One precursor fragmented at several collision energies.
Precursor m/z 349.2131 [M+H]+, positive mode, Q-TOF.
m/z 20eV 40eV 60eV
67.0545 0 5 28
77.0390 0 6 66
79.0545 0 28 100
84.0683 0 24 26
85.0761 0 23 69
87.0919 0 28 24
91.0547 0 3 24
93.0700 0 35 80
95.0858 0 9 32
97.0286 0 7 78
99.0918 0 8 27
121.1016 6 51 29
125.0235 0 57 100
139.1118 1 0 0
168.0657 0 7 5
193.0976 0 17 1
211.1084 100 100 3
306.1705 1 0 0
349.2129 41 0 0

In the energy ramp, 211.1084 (C10H15N2O3+) starts as the base peak and 125.0235 (C6H5O3+) ends as it.
1. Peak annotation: 211.1084 C10H15N2O3+; 193.0976 C10H13N2O2+; 125.0235 C6H5O3+; 121.1016 C9H13+; 99.0918 C5H11N2+; 97.0286 C5H5O2+; 95.0858 C7H11+; 93.0700 C7H9+
2. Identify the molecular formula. C19H28N2O4
3. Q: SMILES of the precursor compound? O=C(CCC1CCCCC1)N1CCN(Cc2cc(=O)c(O)co2)CC1
4. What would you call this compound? 2-{[4-(3-cyclohexylpropanoyl)piperazin-1-yl]methyl}-5-hydroxy-4H-pyran-4-one
